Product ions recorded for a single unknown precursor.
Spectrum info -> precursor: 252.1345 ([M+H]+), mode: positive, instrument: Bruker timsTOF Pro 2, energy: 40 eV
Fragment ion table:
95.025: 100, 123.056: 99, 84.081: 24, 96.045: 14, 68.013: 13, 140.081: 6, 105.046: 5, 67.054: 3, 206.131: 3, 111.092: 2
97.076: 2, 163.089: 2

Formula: C12H17N3O3
Smiles: CCn1cc(C(=O)NC2(C(=O)O)CCCC2)cn1
